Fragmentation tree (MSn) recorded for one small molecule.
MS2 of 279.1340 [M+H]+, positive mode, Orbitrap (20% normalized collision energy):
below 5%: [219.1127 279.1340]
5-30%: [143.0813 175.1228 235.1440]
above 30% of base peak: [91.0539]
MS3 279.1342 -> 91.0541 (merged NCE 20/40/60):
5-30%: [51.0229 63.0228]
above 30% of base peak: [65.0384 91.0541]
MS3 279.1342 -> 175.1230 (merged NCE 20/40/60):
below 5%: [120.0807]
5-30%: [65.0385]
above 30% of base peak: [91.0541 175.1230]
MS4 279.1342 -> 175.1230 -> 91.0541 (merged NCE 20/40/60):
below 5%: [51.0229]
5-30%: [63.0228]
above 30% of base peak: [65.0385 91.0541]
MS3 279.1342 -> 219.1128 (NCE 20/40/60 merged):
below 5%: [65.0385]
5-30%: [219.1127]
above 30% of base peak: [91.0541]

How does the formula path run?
C14H19N2O4+ -(C7H12N2O4)-> C7H7+
C14H19N2O4+ -(C3H4O4)-> C11H15N2+ -(C4H8N2)-> C7H7+
C14H19N2O4+ -(C2H4O2)-> C12H15N2O2+
- Proposed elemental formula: C14H18N2O4
- Which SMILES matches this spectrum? COC(=O)C1CNCCN1C(=O)OCc1ccccc1
